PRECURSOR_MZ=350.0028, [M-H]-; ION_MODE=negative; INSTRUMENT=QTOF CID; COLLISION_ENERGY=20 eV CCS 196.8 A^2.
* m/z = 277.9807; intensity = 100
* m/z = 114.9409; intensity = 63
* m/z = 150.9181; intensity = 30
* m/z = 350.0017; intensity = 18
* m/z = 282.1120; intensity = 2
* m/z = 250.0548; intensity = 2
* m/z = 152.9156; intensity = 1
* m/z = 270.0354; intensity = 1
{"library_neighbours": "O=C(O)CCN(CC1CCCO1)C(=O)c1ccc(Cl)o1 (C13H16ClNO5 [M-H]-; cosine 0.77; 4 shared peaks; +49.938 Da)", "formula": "C13H15Cl2NO4S", "name": "3-[1-(2,5-dichlorothiophen-3-yl)-N-[(oxolan-2-yl)methyl]formamido]propanoic acid", "smiles": "O=C(O)CCN(CC1CCCO1)C(=O)c1cc(Cl)sc1Cl"}
